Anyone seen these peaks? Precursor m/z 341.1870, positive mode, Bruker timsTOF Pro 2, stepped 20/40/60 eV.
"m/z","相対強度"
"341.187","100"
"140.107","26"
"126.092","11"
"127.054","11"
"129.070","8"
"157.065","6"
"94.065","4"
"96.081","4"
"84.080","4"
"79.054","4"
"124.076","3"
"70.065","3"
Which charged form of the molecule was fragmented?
[M+H]+
Elemental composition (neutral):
C20H24N2O3
Compound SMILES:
O=C(COc1ccc2ccccc2c1)NCC1CN(C2CC2)CCO1
